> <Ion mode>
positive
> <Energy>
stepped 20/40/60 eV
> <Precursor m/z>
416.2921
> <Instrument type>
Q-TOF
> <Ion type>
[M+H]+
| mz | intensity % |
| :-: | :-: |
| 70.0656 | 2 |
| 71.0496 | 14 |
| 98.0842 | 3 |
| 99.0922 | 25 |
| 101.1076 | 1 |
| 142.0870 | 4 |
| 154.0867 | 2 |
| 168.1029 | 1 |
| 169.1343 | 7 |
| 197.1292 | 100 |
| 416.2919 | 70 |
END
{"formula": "C24H37N3O3", "smiles": "CC(C)c1cccc(C(C)C)c1NC(=O)CCN1CCN(C(=O)C2CCCO2)CC1"}
